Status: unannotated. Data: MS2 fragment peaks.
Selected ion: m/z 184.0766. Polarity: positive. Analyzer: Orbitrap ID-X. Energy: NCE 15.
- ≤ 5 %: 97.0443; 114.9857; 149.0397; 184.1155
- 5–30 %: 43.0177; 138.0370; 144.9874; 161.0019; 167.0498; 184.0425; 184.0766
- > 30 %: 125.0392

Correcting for [M+H]+, the parent compound comes out at 184.0766 - 1.0073 = 183.0693 Da.
Neutral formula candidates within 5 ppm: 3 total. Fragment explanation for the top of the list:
C9H10FNO2 -1.3 ppm, 82%
C4H11ClFN5 +3.4 ppm, 58%
C12H9NO +5.0 ppm, 13%
Result: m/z 43.0177 explained (C2H3O+, C9H10FNO2); not explained (C4H11ClFN5).
Consensus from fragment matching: C9H10FNO2 (-1.3 ppm error, RDBE 5).
Peak-by-peak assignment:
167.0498 C9H8FO2+, loss of ammonia (H3N)
149.0397 C9H6FO+, loss of H5NO
97.0443 C6H6F+, loss of C3H5NO2
43.0177 C2H3O+, loss of C7H8FNO
Rough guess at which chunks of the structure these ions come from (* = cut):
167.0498 *C(CC(=O)O)c1cccc(F)c1
149.0397 *C(=O)CC(*)c1cccc(F)c1
97.0443 *c1cccc(F)c1
Confirmed: NC(CC(=O)O)c1cccc(F)c1 (C9H10FNO2).
